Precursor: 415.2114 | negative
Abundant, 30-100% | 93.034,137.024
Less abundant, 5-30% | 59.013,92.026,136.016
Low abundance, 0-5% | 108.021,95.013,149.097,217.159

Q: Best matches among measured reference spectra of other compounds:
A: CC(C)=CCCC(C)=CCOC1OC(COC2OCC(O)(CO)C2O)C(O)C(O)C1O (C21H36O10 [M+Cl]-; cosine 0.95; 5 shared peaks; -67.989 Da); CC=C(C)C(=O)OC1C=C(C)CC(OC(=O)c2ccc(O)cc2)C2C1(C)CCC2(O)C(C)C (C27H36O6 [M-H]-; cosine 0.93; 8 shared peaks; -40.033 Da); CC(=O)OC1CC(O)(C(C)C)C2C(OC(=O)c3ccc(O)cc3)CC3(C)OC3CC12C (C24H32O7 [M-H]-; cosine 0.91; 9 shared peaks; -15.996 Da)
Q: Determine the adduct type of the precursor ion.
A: [M-H]-
Q: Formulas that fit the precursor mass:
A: C15H31F3N6O2S (+1.3 ppm), C13H34ClN8O3P (+1.6 ppm), C19H39Cl2FN2S (-2.0 ppm), C24H32O6 (-2.9 ppm), C20H36N2O3S2 (+4.7 ppm); 47 CHNOPSFCl formulas within 5 ppm
Q: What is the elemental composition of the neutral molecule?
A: C24H32O6
Q: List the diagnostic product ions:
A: 59.013 = acetate or sugar cross-ring ion
Q: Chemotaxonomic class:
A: Prenol lipids / Sesquiterpenoids
Q: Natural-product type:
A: Terpenoids; Sesquiterpenoids
Q: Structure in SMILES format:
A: CC(=O)OC1CC(O)(C(C)C)C2C(OC(=O)c3ccc(O)cc3)CC(C)=CCC12C
Q: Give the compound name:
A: 8-Daucene-2,4,6-triol, O-(4-Hydroxybenzoyl), 2-Ac
Q: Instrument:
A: Orbitrap ID-X
Q: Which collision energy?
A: NCE 60%
